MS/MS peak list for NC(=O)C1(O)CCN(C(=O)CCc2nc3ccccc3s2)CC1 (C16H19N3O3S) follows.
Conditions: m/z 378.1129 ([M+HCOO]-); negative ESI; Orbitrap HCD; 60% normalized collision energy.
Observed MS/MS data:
strong (>30%): 44.998 124.023 205.044 [C10H9N2OS-]
medium (5-30%): 41.998 [CNO-] 134.007 [C7H4NS-] 143.083 [C6H11N2O2-]
weak (<5%): 69.034 [C4H5O-] 98.061 [C5H8NO-] 123.015
